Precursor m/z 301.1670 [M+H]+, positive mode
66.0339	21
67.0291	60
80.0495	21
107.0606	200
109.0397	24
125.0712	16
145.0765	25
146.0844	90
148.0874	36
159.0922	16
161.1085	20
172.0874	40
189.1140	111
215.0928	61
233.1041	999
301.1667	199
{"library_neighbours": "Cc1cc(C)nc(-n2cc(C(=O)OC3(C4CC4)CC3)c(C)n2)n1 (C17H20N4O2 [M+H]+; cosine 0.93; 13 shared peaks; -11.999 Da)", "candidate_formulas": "C15H25ClN2O2 (-2.4 ppm), C16H20N4O2 (+3.7 ppm), C13H24N4O2S (-7.6 ppm); 25 CHNOPSFCl formulas within 10 ppm", "formula": "C16H20N4O2", "fragments": "233.1041 C11H13N4O2+, 215.0928 C11H11N4O+, 189.1140 C10H13N4+, 146.0844 C9H10N2+, 107.0606 C6H7N2+", "smiles": "Cc1cc(C)nc(-n2cc(C(=O)OC3CCCC3)c(C)n2)n1", "name": "cyclopentyl 1-(4,6-dimethylpyrimidin-2-yl)-3-methyl-1H-pyrazole-4-carboxylate", "instrument": "Bruker timsTOF Pro 2", "collision_energy": "20/40/60 eV combined", "ccs": "176.1"}
